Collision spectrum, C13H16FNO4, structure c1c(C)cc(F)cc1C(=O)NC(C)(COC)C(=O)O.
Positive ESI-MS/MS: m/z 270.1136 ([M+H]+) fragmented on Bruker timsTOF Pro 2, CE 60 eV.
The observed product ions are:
{"Mz": [109.045,83.030,136.056,89.039,137.040], "relInt": [1.00,0.49,0.06,0.05,0.05], "label": ["C7H6F+","","C8H7FN+","","C8H6FO+"]}
CCS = 160.6
